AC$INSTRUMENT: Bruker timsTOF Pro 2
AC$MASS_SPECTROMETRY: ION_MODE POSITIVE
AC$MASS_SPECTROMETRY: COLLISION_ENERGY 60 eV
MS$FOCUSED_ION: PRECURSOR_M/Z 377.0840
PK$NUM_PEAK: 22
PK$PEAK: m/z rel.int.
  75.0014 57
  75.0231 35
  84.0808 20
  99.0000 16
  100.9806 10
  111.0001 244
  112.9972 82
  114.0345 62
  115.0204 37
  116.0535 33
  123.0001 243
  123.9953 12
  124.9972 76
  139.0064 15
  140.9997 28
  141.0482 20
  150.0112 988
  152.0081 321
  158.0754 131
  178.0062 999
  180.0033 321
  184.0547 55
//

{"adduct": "[M+H]+", "neutral_mass": "376.0761", "formula": "C17H17ClN4O2S", "groups": "amide, benzene ring, aryl chloride", "smiles": "n1oc(C)c(C(=O)Nc2nnc(CCCC)s2)c1-c1ccccc1Cl"}
